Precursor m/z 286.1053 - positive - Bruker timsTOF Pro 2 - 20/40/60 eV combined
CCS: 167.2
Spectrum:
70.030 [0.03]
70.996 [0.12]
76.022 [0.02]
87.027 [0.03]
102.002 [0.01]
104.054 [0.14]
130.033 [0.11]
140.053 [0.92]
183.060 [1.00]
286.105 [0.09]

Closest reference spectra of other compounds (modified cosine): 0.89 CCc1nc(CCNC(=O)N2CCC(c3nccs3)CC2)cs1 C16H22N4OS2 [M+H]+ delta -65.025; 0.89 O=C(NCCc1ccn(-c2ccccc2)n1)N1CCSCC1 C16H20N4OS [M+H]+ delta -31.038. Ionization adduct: [M+H]+. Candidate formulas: C11H15F4NO3 (-2.7 ppm), C10H16N5O3P (-3.7 ppm), C12H19N3OS2 (+3.8 ppm), C17H13F2NO (+5.3 ppm), C14H20ClNOS (+9.2 ppm); 33 CHNOPSFCl formulas within 10 ppm. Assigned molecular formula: C12H19N3OS2. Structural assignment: CC(C)c1nc(CNC(=O)N2CCSCC2)cs1.
